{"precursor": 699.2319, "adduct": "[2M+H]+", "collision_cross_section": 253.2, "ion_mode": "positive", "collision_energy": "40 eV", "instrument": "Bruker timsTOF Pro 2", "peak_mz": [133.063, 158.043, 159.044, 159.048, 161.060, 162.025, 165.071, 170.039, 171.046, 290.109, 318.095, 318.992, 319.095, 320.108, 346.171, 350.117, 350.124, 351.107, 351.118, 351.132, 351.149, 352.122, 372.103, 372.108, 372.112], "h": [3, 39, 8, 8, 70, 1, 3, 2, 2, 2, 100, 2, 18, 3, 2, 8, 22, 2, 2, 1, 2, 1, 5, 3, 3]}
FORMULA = C18H17F2NO4
RDBE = 10
SMILES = COC(=O)C(CNC(=O)c1c(F)cccc1F)Cc1ccc(O)cc1
